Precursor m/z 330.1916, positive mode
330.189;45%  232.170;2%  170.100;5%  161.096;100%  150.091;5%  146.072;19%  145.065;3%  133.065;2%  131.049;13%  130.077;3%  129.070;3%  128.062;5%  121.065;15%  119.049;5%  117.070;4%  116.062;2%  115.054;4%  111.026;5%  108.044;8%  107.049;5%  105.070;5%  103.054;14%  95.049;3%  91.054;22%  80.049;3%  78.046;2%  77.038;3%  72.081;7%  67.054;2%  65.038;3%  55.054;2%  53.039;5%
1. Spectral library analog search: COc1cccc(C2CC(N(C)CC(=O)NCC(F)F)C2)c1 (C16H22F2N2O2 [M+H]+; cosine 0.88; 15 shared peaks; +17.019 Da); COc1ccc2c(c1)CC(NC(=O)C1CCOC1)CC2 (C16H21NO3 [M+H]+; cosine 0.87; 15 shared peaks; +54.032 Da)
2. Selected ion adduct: [M+H]+
3. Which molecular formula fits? C17H23N5O2
4. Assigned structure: CCc1cnc(N2CCC(N3CC(=O)N(C4CC4)C3=O)CC2)nc1
5. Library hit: 3-cyclopropyl-1-[1-(5-ethylpyrimidin-2-yl)piperidin-4-yl]imidazolidine-2,4-dione
6. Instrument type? Orbitrap ID-X, MSn scans merged into one pseudo-MS2
7. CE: stepped or merged NCE 20/30/40/60
